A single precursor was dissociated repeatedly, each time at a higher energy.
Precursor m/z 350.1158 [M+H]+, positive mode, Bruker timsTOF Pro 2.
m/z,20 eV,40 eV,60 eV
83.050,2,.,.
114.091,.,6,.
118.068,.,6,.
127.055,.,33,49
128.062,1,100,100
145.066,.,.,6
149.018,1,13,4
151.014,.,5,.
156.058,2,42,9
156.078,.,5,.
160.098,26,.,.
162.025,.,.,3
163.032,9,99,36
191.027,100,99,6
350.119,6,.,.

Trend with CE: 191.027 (C11H8ClO+) dominant early, 128.062 (C10H8+) dominant late.
Q: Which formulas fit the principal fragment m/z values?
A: 191.027 C11H8ClO+; 163.032 C10H8Cl+; 160.098 C7H14NO3+; 128.062 C10H8+; 127.055 C10H7+
Q: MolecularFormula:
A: C18H20ClNO4
Q: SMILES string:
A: O=C(O)CN(C(=O)C1C2Cc3c(Cl)cccc3C21)C1CCOCC1
